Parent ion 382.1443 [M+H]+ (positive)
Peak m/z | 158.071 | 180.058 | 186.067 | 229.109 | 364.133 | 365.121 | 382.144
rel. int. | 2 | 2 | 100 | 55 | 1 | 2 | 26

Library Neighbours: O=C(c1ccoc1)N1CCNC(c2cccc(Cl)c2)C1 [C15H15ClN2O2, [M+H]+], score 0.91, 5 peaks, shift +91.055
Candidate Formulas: C16H29FNO2PS2 (+2.3 ppm), C20H20ClN5O (+3.6 ppm), C20H28ClNS2 (+4.9 ppm), C18H24FN3OS2 (+6.7 ppm), C21H23N3S2 (+9.7 ppm); 108 CHNOPSFCl formulas within 10 ppm
Formula: C20H20ClN5O
Fragments: 229.109 C12H13N4O+, 186.067 C10H8N3O+
Groups: amide, secondary amine, benzene ring, piperazine, aryl chloride
Smiles: c1(-c2ccc(C(=O)N3CCNCC3c3ccccc3Cl)cc2)ncn(C)n1
Instrument: Bruker timsTOF Pro 2
Collision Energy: 20 eV
Ccs: 192.8
